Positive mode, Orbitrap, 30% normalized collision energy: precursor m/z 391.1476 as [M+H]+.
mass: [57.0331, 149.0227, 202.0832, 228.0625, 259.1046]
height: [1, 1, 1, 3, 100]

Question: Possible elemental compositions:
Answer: C15H18N8O5 (+0.8 ppm), C22H24ClFO3 (+1.3 ppm), C12H19FN8O6 (-2.1 ppm); 70 CHNOPSFCl formulas within 5 ppm
Question: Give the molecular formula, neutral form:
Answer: C15H18N8O5
Question: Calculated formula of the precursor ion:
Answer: C15H19N8O5+
Question: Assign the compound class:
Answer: Nucleosides, nucleotides, and analogues > Purine nucleosides
Question: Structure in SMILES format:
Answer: CNC(=O)c1cnn(-c2nc(N)c3ncn(C4OC(CO)C(O)C4O)c3n2)c1
Question: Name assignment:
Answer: Regadenoson
